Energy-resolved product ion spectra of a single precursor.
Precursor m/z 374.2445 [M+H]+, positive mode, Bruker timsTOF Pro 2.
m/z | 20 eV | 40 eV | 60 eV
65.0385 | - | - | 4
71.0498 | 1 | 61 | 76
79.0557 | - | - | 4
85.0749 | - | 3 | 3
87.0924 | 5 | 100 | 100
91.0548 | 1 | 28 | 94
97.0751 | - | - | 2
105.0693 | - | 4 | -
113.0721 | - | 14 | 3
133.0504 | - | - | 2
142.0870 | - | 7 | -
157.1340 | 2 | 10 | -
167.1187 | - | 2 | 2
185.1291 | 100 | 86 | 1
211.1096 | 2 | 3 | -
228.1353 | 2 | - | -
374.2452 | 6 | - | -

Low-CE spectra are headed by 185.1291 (C9H17N2O2+); high-CE spectra are headed by 87.0924 (C4H11N2+).
Major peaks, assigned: 185.1291 C9H17N2O2+; 157.1340 C8H17N2O+; 113.0721 C5H9N2O+; 91.0548 C7H7+; 87.0924 C4H11N2+; 71.0498 C4H7O+
Formula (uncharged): C21H31N3O3
Inferred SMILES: CCCC(Cc1ccccc1)NC(=O)N1CCN(C(=O)C2CCCO2)CC1
